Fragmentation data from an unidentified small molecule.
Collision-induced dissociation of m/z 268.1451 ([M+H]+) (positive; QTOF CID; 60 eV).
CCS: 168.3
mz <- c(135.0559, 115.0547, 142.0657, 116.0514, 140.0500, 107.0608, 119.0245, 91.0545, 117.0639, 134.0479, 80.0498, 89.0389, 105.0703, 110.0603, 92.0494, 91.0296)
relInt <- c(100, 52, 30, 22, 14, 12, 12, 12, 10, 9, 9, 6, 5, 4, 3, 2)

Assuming [M+H]+, what neutral mass results? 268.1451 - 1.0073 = 267.1378 Da.
11 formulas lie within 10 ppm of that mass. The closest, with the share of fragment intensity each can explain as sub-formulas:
C13H18FN3O2 -1.8 ppm, 81%
C16H17N3O +2.5 ppm, 88%
C14H22NO2P -3.7 ppm, 29%
C9H14FN9 +8.2 ppm, 51%
Chosen: C16H17N3O. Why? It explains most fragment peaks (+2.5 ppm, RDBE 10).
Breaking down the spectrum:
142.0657 C10H8N+, loss of C6H10N2O
140.0500 C10H6N+, loss of C6H12N2O
135.0559 C7H7N2O+, loss of C9H11N
116.0514 C8H6N+, loss of C8H12N2O
115.0547 C9H7+, loss of C7H11N3O
Cleaved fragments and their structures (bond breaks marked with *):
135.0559 *C(=O)Nc1ccncc1C
115.0547 *CCc1ccccc1C*
Identified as Cc1cnccc1NC(=O)N1CCc2ccccc2C1 (molecular formula C16H17N3O).
